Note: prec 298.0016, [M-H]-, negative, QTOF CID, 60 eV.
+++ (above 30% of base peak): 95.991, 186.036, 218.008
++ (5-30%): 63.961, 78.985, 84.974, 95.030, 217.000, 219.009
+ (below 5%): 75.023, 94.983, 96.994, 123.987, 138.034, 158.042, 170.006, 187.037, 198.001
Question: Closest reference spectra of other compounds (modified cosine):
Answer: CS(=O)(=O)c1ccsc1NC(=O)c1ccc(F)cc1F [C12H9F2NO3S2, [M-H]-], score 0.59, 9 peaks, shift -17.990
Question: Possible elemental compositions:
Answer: C12H10FNO3S2 (+0.9 ppm), C14H9Cl2F2N (+2.9 ppm), C7H10F5NO2S2 (+5.2 ppm), C5H13ClF2N3O3PS (+5.7 ppm), C6H12F3NO5S2 (-6.8 ppm); 59 CHNOPSFCl formulas within 10 ppm
Question: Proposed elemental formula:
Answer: C12H10FNO3S2
Question: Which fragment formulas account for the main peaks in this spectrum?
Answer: 218.008 C11H5FNOS-, 95.991 C4H2NS-, 95.030 C6H4F-, 78.985 CH3O2S-, 63.961 O2S-
Question: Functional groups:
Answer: amide; sulfone; benzene ring; thiophene; aryl fluoride
Question: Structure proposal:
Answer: S(C)(=O)(=O)c1ccsc1NC(=O)c1cccc(F)c1
Question: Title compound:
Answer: 3-fluoro-N-(3-methanesulfonylthiophen-2-yl)benzamide
